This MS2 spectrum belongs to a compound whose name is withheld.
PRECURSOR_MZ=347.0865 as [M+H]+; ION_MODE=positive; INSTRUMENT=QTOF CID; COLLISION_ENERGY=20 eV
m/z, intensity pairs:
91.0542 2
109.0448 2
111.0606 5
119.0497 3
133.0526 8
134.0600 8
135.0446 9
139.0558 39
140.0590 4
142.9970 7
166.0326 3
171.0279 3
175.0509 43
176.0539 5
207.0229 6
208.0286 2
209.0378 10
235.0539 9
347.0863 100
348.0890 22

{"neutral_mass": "346.0787", "precursor_ion": "C17H16FN2O3S+", "fragments": "235.0539 C11H11N2O2S+; 209.0378 C9H9N2O2S+; 171.0279 C8H8FOS+; 139.0558 C8H8FO+; 119.0497 C8H7O+; 111.0606 C7H8F+", "formula": "C17H15FN2O3S", "name": "2-{[2-(4-fluorophenoxy)ethyl]sulfanyl}-5-(4-methoxyphenyl)-1,3,4-oxadiazole", "smiles": "COc1ccc(-c2nnc(SCCOc3ccc(F)cc3)o2)cc1"}
